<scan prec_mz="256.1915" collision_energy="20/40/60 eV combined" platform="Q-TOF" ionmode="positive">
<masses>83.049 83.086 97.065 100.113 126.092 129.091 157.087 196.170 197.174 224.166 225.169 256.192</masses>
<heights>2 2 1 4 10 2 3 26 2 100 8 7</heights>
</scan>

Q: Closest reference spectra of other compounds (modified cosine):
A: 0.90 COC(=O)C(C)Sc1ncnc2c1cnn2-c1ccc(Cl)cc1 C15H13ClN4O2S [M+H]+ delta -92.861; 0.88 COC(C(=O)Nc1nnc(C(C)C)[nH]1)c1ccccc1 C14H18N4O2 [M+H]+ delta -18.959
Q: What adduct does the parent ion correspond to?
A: [M+H]+
Q: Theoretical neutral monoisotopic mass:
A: 255.1834
Q: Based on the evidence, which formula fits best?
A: C14H25NO3
Q: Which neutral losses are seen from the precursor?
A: CH4O (methanol) to 224.166
Q: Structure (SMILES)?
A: COC(=O)CC(C)(C)CC(=O)N1CC(C)C(C)C1
Q: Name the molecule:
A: methyl 5-(3,4-dimethylpyrrolidin-1-yl)-3,3-dimethyl-5-oxopentanoate
